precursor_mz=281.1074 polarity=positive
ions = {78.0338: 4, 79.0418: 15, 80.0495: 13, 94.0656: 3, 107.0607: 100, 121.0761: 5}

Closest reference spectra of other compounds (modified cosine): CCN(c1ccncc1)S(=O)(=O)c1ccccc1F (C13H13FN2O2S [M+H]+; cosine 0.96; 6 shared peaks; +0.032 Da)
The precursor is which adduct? [M+H]+
What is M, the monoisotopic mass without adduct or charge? 280.0994
Possible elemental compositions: C12H13F5N2 (+0.8 ppm), C12H16N4O2S (+2.6 ppm), C10H21N2O3PS (-3.3 ppm), C14H14F2N2O2 (-7.9 ppm); 29 CHNOPSFCl formulas within 10 ppm
Write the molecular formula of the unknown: C12H16N4O2S
Write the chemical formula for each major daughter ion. 121.0761 C7H9N2+; 107.0607 C6H7N2+; 80.0495 C5H6N+; 79.0418 C5H5N+; 78.0338 C5H4N+
Any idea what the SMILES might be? CCN(c1ccncc1)S(=O)(=O)c1cn(C)c(C)n1
Instrument: Bruker timsTOF Pro 2
Collision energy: 60 eV
Collision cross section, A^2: 162.8
